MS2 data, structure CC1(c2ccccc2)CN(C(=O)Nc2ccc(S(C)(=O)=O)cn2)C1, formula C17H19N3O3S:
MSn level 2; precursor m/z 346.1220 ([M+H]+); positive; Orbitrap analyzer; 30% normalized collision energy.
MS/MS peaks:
intense [above 30% of base peak] at m/z 199.0171 [C7H7N2O3S+],91.0540 [C7H7+],148.1119 [C10H14N+],131.0854 [C10H11+].
moderate [5-30%] at m/z 346.1220 [C17H20N3O3S+],173.0380 [C6H9N2O2S+].
faint [below 5%] at m/z 56.0493,157.0971.
